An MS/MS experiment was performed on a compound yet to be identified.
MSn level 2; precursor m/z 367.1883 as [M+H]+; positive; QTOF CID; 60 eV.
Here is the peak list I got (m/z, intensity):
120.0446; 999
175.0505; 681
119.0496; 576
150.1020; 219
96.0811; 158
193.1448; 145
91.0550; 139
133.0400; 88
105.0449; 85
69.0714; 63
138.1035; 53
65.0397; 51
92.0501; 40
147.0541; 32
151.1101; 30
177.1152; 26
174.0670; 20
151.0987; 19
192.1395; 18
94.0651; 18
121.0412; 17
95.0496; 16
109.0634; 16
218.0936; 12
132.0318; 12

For [M+H]+ the neutral molecule weighs 367.1883 - 1.0073 = 366.1810.
My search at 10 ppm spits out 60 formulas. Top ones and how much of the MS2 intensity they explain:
C16H23FN6O3 -1.5 ppm, 100%
C19H22N6O2 +1.6 ppm, 100%
C17H27N4O3P -2.9 ppm, 100%
C14H23ClN10 +4.0 ppm, 100%
C18H26N2O6 +5.3 ppm, 100%
Both C19H22N6O2 and C14H23ClN10 annotate the same product ions, yet the formula is C19H22N6O2 (+1.6 ppm, RDBE 12).
Proposed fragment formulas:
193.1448 C10H17N4+, loss of C9H6N2O2
175.0505 C9H7N2O2+, loss of C10H16N4
150.1020 C8H12N3+, loss of C11H11N3O2
138.1035 C7H12N3+, loss of C12H11N3O2
133.0400 C7H5N2O+, loss of C12H18N4O
105.0449 C6H5N2+, loss of C13H18N4O2
69.0714 C5H9+, loss of C14H14N6O2
Fragmentation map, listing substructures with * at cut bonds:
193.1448 *N1CCn2c(nnc2C2CCCC2)C1
175.0505 *C(=O)c1cc(-c2ccc(C)o2)n[nH]1
138.1035 *c1nnc(C2CCCC2)n1*
133.0400 *c1cc(-c2ccc(*)o2)n[nH]1
Formula C19H22N6O2 - structure c1cc(C)oc1-c1cc(C(=O)N2CCn3c(nnc3C3CCCC3)C2)[nH]n1.
A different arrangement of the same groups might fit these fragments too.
